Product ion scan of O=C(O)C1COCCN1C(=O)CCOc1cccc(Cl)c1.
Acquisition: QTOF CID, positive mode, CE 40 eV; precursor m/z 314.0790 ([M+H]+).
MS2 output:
mass: 77.0387,86.0604,111.0003,113.0164,130.0507,132.0659,141.0112,183.0214,186.0776
Rel. Int.: 5,100,21,14,9,22,50,5,4
annotation: C6H5+,C4H8NO+,C6H4Cl+,C6H6Cl+,C5H8NO3+,C5H10NO3+,C7H6ClO+,C9H8ClO2+,C8H12NO4+
CCS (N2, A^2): 172.9
